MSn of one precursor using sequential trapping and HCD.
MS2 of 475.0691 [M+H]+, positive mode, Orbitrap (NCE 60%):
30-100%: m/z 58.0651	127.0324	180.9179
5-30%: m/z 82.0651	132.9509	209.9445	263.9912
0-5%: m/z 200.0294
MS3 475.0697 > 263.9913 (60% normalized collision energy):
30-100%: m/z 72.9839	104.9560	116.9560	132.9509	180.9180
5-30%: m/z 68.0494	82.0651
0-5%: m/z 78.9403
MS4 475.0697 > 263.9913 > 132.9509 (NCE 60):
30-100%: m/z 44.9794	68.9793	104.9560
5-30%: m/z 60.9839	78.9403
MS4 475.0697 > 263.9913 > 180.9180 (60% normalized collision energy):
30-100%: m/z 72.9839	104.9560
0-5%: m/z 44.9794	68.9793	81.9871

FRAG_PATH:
C18H24ClN4O3S3+ -(C9H13N3OS)-> C9H11ClNO2S2+ -(C5H9N)-> C4H2ClO2S2+
Formula: C18H23ClN4O3S3
Class: Organoheterocyclic compounds > Piperidines > Piperidinecarboxylic acids and derivatives
Smiles: C1CC(C(=O)Nc2nc3c(s2)CN(CC)CC3)CCN1S(=O)(=O)c1ccc(Cl)s1
